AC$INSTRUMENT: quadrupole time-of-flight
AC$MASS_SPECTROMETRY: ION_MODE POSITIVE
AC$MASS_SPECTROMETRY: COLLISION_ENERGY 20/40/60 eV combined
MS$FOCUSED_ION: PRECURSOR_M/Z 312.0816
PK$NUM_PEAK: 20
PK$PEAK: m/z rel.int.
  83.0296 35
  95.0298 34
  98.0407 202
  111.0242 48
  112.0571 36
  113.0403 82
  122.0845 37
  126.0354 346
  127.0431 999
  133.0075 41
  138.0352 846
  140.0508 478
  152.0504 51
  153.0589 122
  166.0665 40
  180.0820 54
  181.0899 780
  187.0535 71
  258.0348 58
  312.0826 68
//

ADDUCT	[M+H]+
NEUTRAL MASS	311.0740
PRECURSOR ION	C13H15FN3O3S+
FRAGMENTS	181.0899 C10H12FNO+, 140.0508 C7H7FNO+, 138.0352 C7H5FNO+, 126.0354 C6H5FNO+, 98.0407 C5H5FN+
FORMULA	C13H14FN3O3S
RDBE	8
GROUPS	aniline nitrogen, sulfonamide, benzene ring, pyrazole, aryl fluoride
SMILES	O=S(=O)(Nc1cc(F)ccc1OCC1CC1)c1cn[nH]c1
NAME	N-[2-(cyclopropylmethoxy)-5-fluorophenyl]-1H-pyrazole-4-sulfonamide
